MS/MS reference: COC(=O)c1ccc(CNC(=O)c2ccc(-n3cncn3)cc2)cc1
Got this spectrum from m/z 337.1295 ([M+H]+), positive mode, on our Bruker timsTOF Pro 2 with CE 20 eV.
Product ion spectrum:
ions:
  337.130: 100  # C18H17N4O3+
  305.104: 79  # C17H13N4O2+
  172.052: 7  # C9H6N3O+
  149.060: 56  # C9H9O2+
  121.065: 3  # C8H9O+
